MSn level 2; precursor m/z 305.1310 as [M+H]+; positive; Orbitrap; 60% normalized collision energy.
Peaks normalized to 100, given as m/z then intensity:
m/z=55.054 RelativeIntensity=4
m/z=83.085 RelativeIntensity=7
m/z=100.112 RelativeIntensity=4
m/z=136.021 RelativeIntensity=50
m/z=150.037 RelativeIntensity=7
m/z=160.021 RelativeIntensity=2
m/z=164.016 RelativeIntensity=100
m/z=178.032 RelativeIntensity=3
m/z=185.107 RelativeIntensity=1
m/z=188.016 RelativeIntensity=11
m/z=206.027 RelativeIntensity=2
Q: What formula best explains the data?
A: C16H20N2O2S
Q: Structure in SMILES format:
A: O=C(CC1Sc2ccccc2NC1=O)NC1CCCCC1
Q: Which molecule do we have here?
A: N-cyclohexyl-2-(3-oxo-3,4-dihydro-2H-1,4-benzothiazin-2-yl)acetamide
